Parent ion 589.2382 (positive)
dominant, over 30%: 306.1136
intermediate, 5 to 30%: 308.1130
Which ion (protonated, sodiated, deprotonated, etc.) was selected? [2M+Na]+. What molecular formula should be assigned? C14H21NO3S. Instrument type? Bruker timsTOF Pro 2. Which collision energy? 20 eV. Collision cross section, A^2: 246.1.
